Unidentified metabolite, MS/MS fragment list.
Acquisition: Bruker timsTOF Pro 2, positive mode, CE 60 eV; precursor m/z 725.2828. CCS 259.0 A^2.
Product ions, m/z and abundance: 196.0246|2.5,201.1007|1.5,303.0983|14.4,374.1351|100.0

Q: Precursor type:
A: [2M+Na]+
Q: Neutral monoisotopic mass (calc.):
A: 351.1462
Q: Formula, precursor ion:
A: C32H44Cl2N10NaO4+
Q: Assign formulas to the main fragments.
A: 374.1351 C16H22ClN5NaO2+
Q: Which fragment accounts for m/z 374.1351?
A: C16H22ClN5NaO2+
Q: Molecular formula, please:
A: C16H22ClN5O2
Q: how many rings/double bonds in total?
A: 8
Q: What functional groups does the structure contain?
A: amide; pyrazole; aryl chloride
Q: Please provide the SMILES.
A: CCc1nnc(CC2CCC(NC(=O)c3nn(C)c(C)c3Cl)C2)o1
